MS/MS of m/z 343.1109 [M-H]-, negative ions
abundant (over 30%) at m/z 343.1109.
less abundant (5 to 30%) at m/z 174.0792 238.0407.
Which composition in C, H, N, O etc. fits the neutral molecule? C18H20N2O3S. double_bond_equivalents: 10. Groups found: lactam; aniline nitrogen; sulfonamide; benzene ring. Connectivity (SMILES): Cc1cccc(CS(=O)(=O)Nc2ccc3c(c2)CCC(=O)N3C)c1. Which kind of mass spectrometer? Orbitrap ID-X. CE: NCE 20.
